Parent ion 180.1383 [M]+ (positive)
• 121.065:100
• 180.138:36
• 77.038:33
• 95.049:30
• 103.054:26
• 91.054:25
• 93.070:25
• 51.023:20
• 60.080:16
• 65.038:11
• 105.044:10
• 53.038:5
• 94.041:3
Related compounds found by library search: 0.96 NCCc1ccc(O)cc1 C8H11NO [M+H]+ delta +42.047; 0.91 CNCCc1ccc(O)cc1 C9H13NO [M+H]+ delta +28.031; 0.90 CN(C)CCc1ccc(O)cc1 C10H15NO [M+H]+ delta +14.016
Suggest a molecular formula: C11H18NO+
Which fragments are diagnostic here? 91.054 = benzyl/tropylium, 77.038 = phenyl, 60.080 = protonated trimethylamine
Can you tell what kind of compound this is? Benzenoids > Benzene and substituted derivatives
Record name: Candicine
Structure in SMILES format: c1cc(O)ccc1CC[N+](C)(C)C
MS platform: Orbitrap ID-X, MSn scans merged into one pseudo-MS2
Energy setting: NCE 20/30/40/60 merged
